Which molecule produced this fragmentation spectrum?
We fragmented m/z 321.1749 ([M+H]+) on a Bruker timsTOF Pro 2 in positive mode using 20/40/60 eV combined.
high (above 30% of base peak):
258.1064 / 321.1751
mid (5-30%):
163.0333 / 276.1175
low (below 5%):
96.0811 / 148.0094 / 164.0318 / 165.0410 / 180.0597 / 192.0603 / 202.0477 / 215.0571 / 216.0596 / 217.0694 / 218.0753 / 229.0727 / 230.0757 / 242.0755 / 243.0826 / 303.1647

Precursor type [M+H]+; M(neutral) = 321.1749 - 1.0073 = 320.1676 Da.
My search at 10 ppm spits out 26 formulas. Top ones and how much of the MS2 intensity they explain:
C16H24N4OS +1.7 ppm, 91%
C14H26FN2O3P +3.5 ppm, 89%
C11H24F4N4S +5.8 ppm, 70%
Parsimony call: C16H24N4OS (+1.7 ppm, RDBE 7) beats C14H26FN2O3P, which covers the fragments equally but needs more heteroatom kinds.
Subformula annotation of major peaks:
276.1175 C14H18N3OS+, loss of dimethylamine or ethylamine (C2H7N)
258.1064 C14H16N3S+, loss of C2H9NO
180.0597 C8H10N3S+, loss of C8H15NO
163.0333 C8H7N2S+, loss of C8H18N2O
148.0094 C7H4N2S+, loss of C9H21N2O
Our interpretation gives 3-[(dimethylamino)methyl]-1-{6-ethylthieno[2,3-d]pyrimidin-4-yl}piperidin-3-ol (C16H24N4OS): CCc1cc2c(N3CCCC(O)(CN(C)C)C3)ncnc2s1
Stereochemical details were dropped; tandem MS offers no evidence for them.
